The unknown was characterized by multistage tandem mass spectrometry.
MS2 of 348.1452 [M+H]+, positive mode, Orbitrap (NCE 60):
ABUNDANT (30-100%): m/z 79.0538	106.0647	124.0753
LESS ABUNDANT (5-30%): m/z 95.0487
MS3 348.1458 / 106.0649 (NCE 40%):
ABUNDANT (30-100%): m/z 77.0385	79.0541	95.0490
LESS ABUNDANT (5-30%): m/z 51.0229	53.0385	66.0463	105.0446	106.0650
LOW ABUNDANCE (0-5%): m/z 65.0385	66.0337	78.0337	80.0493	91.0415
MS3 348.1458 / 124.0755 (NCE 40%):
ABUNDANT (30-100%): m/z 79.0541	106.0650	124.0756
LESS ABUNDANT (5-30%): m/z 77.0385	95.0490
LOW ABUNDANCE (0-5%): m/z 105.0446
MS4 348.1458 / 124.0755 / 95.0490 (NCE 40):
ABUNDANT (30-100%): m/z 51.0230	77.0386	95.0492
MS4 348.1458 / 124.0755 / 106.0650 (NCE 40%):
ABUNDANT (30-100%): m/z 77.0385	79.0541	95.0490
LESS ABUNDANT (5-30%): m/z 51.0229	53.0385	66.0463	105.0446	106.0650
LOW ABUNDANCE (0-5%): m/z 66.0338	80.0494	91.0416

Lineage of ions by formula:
C19H18N5O2+, minus C12H10N4O2 gives C7H8N+
Molecular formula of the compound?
C19H17N5O2
Candidate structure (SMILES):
Cc1cnc(-c2nc(-c3cccc(-n4c(C)c[nH]c4=O)c3)no2)c(C)c1
